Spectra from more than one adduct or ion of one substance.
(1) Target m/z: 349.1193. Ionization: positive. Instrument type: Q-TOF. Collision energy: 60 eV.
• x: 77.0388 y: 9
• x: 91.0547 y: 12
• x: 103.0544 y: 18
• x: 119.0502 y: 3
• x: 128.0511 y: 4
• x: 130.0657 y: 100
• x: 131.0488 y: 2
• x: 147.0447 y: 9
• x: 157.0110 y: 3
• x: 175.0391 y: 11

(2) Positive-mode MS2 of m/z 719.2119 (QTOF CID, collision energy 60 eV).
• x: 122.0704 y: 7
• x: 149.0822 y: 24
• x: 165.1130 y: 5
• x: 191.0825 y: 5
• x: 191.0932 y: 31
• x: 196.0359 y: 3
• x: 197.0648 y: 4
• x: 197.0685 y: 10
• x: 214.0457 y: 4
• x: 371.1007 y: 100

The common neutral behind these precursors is 348.1120 from 349.1193 as [M+H]+; 348.1113 from 719.2119 as [2M+Na]+.
Which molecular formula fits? C20H16N2O4
Top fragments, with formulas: from the [M+H]+ precursor, 175.0391 C10H7O3+, 130.0657 C9H8N+, 103.0544 C8H7+, 91.0547 C7H7+, 77.0388 C6H5+
Annotation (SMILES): O=C(Cc1c[nH]c2ccccc12)NCc1c(C(=O)O)oc2ccccc12
